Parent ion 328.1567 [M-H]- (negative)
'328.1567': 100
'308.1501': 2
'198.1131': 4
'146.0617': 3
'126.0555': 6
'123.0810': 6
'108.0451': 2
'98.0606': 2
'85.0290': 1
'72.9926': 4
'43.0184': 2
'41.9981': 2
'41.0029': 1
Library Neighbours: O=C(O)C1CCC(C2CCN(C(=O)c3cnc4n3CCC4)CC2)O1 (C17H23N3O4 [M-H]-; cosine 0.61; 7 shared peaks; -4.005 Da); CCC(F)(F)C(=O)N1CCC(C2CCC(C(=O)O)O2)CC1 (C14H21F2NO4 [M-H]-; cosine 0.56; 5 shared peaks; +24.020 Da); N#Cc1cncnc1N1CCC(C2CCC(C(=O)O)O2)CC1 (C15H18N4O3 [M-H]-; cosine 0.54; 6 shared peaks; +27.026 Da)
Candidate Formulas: C20H19N5 (-0.2 ppm), C16H24FNO5 (+0.4 ppm), C17H28FNS2 (-2.3 ppm), C13H25F2NO6 (-3.1 ppm), C11H28ClN5O2S (-3.8 ppm); 18 CHNOPSFCl formulas within 5 ppm
Formula: C16H24FNO5
Precursor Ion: C16H23FNO5-
Fragments: 126.0555 C6H8NO2-, 123.0810 C8H11O-, 72.9926 C2HO3-
Groups: carboxylic acid; amide; piperidine
Smiles: O=C(O)C1CCC(C2CCN(C(=O)C3(F)CCOCC3)CC2)O1
Instrument: Orbitrap ID-X
Collision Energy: NCE 20/45/60 merged
